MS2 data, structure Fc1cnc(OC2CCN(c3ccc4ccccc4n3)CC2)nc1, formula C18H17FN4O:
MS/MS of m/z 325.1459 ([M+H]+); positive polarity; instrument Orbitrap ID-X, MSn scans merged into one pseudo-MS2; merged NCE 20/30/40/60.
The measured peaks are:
- 325.146 <22> (C18H18FN4O+)
- 211.123 <90> (C14H15N2+)
- 183.092 <12> (C12H11N2+)
- 157.076 <100> (C10H9N2+)
- 146.060 <42> (C9H8NO+)
- 129.045 <12> (C8H5N2+)
- 128.049 <41> (C9H6N+)
- 119.049 <5>
- 101.039 <2>
- 95.049 <7>
- 91.054 <3>
- 77.038 <5> (C6H5+)
- 75.023 <16>
- 51.023 <9> (C4H3+)
